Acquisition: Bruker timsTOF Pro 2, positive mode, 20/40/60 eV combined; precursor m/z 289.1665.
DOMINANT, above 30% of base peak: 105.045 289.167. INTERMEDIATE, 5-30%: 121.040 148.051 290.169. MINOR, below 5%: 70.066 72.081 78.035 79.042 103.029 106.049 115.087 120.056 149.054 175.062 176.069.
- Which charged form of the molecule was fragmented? [M+H]+
- Major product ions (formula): 148.051 C7H6N3O+, 121.040 C6H5N2O+, 105.045 C6H5N2+
- What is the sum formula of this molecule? C15H20N4O2
- Functional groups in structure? amide, pyridine
- In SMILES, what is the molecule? CC(C)C(=O)NC(c1nc(-c2ccncc2)no1)C(C)C
